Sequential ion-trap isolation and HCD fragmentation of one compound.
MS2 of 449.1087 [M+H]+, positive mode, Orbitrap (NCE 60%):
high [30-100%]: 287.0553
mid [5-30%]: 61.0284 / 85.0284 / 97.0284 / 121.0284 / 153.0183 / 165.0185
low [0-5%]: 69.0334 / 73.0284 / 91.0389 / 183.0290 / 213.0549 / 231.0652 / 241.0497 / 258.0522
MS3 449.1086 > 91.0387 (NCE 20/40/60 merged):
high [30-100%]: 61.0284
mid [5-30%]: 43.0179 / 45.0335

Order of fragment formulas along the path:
C21H21O11+ -(C18H14O8)-> C3H7O3+
Question: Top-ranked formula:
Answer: C21H20O11
Question: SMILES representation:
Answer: O=c1c(OC2OC(CO)C(O)C(O)C2O)c(-c2ccc(O)cc2)oc2cc(O)cc(O)c12
Question: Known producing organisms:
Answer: Camellia sinensis, Phaseolus vulgaris, among others
